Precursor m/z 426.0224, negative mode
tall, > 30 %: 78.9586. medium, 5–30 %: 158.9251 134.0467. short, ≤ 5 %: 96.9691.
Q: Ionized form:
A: [M-H]-
Q: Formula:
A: C10H15N5O10P2
Q: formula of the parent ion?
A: C10H14N5O10P2-
Q: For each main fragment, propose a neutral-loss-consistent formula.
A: 158.9251 HO6P2-, 134.0467 C5H4N5-, 78.9586 O3P-
Q: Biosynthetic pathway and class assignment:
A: Carbohydrates / Nucleosides
Q: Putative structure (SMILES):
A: P(=O)(O)(OCC1OC(n2cnc3c(N)ncnc32)C(O)C1O)OP(=O)(O)O
Q: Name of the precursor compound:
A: Adenosine 5'-diphosphate
Q: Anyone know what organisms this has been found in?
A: Arabidopsis thaliana, Homo sapiens and 2 more
Q: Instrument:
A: Orbitrap ID-X
Q: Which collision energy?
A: NCE 60%
